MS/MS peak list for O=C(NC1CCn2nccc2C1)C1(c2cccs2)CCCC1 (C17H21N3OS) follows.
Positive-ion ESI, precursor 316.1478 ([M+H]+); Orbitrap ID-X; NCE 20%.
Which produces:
ms2 <- data.frame(peak_mz = c(121.0759, 138.1025, 151.0575, 196.0790, 316.1475),
  abundance = c(539, 39, 123, 43, 1000),
  annotation = c("C7H9N2+", "C7H12N3+", "C9H11S+", "C10H14NOS+", "C17H22N3OS+"))
